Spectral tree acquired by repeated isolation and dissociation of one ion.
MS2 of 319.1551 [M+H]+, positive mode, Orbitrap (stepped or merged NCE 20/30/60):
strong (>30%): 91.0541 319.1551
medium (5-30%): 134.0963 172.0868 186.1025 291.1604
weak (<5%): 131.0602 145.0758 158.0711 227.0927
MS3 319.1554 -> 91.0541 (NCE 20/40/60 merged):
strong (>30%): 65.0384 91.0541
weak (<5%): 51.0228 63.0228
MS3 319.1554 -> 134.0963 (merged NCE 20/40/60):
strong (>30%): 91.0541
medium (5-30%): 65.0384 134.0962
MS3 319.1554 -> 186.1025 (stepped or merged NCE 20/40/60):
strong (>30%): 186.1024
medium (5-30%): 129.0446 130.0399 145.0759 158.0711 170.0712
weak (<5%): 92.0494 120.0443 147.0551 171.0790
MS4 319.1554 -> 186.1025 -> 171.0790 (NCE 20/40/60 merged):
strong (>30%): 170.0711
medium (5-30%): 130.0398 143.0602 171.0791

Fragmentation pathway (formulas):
C19H19N4O+ -(C12H12N4O)-> C7H7+
C19H19N4O+ -(C10H7N3O)-> C9H12N+
C19H19N4O+ -(C8H7NO)-> C11H12N3+ -(CH3)-> C10H9N3+
Which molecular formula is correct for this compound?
C19H18N4O
Tentative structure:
O=C1CN(c2cnc3ccccc3n2)CCN1Cc1ccccc1
